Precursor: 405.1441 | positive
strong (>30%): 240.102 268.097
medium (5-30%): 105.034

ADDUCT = [M+H]+
CANDIDATE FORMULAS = C14H30FN2O4PS2 (-0.1 ppm), C21H22F2N2O2S (-0.4 ppm), C23H20N2O5 (-1.0 ppm), C18H26ClF5S (+1.1 ppm); 83 CHNOPSFCl formulas within 5 ppm
FORMULA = C23H20N2O5
FRAGMENTS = 268.097 C16H14NO3+, 240.102 C15H14NO2+, 105.034 C7H5O+
CLASS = Amino acids, peptides, and analogues
NAME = bentiromide
SMILES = c1cc(NC(=O)C(Cc2ccc(O)cc2)NC(=O)c2ccccc2)ccc1C(=O)O
INSTRUMENT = Orbitrap ID-X
COLLISION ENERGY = 15% (normalized)
